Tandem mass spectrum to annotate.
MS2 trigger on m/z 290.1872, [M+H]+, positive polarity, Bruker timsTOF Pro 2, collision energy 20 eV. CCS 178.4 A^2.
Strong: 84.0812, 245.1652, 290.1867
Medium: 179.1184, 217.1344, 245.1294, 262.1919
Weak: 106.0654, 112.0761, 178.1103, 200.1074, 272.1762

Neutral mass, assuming [M+H]+: 290.1872 - 1.0073 = 289.1799 Da.
There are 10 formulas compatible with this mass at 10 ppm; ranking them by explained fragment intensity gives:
C16H23N3O2 +3.1 ppm, 100%
C11H24ClN7 +6.1 ppm, 55%
C9H20FN9O +8.4 ppm, 51%
C11H23F4N3O +7.6 ppm, 39%
m/z 245.1652: C15H21N2O+ (C16H23N3O2); unassigned (C11H24ClN7).
Preferred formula C16H23N3O2 -- +3.1 ppm, RDBE 7, strongest fragment support.
Main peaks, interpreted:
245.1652 C15H21N2O+, loss of formamide (or NH3 + CO) (CH3NO)
245.1294 C14H17N2O2+, loss of dimethylamine or ethylamine (C2H7N)
217.1344 C13H17N2O+, loss of C3H7NO
179.1184 C10H15N2O+, loss of C6H9NO
84.0812 C5H10N+, loss of C11H14N2O2
Proposed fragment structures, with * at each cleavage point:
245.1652 *CCCCC(*)Nc1ccc(CC(=O)NCC)cc1
245.1294 *C(=O)Cc1ccc(NC2CCCCNC2=O)cc1
217.1344 *Cc1ccc(NC2CCCCNC2=O)cc1
179.1184 *Nc1ccc(CC(=O)NCC)cc1
Our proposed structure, CCNC(=O)Cc1ccc(NC2CCCCNC2=O)cc1, matches the formula C16H23N3O2.
Stereochemical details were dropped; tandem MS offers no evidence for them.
